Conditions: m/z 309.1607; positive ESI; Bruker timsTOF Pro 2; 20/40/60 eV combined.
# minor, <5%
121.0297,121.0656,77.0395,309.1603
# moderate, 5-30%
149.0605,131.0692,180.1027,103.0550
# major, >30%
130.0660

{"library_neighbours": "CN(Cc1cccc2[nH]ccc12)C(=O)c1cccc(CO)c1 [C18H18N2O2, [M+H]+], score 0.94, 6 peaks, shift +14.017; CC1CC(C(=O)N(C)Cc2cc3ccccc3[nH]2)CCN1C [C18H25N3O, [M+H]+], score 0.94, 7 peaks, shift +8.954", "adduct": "[M+H]+", "neutral_mass": "308.1525", "formula": "C19H20N2O2", "fragments": "180.1027 C10H14NO2+, 149.0605 C9H9O2+, 130.0660 C9H8N+, 121.0297 C7H5O2+, 103.0550 C8H7+", "smiles": "CCOc1ccccc1C(=O)N(C)Cc1cccc2[nH]ccc12", "name": "2-ethoxy-N-[(1H-indol-4-yl)methyl]-N-methylbenzamide"}
